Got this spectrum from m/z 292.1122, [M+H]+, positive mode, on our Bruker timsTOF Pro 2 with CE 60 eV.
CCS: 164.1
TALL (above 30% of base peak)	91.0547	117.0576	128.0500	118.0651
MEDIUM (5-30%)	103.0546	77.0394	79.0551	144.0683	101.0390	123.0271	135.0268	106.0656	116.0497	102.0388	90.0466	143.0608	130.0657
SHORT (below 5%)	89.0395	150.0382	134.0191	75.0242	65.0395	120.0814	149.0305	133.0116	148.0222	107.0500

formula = C14H17N3O2S
smiles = CC(C)c1nsc(NC(Cc2ccccc2)C(=O)O)n1
